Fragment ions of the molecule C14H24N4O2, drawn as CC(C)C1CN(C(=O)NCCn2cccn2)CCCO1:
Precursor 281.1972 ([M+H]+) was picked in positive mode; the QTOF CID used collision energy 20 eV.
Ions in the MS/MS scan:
86.061=2 [C4H8NO+] 138.067=100 [C6H8N3O+] 144.139=89 [C8H18NO+] 170.119=3 [C9H16NO2+] 213.161=55 [C11H21N2O2+] 281.198=12 [C14H25N4O2+]
